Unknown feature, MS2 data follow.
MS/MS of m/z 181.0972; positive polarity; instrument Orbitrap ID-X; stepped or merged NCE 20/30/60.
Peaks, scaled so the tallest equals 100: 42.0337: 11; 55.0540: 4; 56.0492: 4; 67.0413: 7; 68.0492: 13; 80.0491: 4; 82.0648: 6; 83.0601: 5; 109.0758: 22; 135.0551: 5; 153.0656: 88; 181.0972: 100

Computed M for [M+H]+: 181.0972 - 1.0073 = 180.0899
Formula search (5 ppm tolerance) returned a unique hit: C9H12N2O2 [+0.3 ppm; RDBE 5].
Main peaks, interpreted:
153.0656 C7H9N2O2+, loss of ethylene (C2H4)
135.0551 C7H7N2O+, loss of C2H6O
109.0758 C6H9N2+, loss of C3H4O2
83.0601 C4H7N2+, loss of C5H6O2
55.0540 C4H7+, loss of C5H6N2O2
Cleavage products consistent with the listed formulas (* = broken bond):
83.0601 *c1cnn(C)c1*
55.0540 *C1CCC1
The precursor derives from 5-Cyclobutyl-1-methyl-1H-pyrazole-4-carboxylic acid (C9H12N2O2), SMILES Cn1ncc(C(=O)O)c1C1CCC1.
